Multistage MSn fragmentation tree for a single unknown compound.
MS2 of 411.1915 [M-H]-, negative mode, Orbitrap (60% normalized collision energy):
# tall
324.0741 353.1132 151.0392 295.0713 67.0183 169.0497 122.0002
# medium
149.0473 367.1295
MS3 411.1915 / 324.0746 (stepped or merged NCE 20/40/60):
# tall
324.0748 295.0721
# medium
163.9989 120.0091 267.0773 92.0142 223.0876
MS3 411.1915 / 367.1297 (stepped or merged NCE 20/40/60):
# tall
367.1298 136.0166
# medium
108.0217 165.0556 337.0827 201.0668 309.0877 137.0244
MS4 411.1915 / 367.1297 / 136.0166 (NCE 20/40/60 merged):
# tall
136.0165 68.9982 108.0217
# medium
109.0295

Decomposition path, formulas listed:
C23H27N2O5-, minus C3H8 gives C20H19N2O5-
1. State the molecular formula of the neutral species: C23H28N2O5
2. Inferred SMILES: CCOc1cc(C(=O)Nc2cccc(N3CCCC3=O)c2)cc(OCC)c1OCC
3. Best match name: 3,4,5-triethoxy-N-[3-(2-oxopyrrolidin-1-yl)phenyl]benzamide
